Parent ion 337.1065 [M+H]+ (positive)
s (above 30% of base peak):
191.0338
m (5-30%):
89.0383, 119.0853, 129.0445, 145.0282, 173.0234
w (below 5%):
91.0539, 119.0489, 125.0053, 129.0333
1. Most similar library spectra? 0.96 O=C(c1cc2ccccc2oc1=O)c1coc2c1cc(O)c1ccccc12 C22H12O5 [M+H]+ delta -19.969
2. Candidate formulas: C20H16O5 (-1.6 ppm), C10H20ClF3N4OS (-1.8 ppm), C9H18F2N2O9 (+3.5 ppm), C13H21FN2O3S2 (+4.3 ppm); 45 CHNOPSFCl formulas within 5 ppm
3. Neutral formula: C20H16O5
4. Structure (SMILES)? Cc1ccc(C(=O)COC(=O)c2cc3ccccc3oc2=O)cc1C
5. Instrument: Orbitrap ID-X
6. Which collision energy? NCE 60%
